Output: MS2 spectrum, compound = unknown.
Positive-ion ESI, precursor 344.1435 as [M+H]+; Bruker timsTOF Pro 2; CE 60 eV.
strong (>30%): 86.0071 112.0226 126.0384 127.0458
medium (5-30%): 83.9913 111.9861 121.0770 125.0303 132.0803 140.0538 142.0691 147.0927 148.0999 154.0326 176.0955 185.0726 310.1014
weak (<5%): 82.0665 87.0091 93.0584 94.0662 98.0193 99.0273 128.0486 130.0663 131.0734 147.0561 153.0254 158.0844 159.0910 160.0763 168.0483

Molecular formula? C18H21N3O2S. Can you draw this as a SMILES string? CC(C)(C)c1ncc(C(=O)Nc2ccc3c(c2)CCCC(=O)N3)s1.
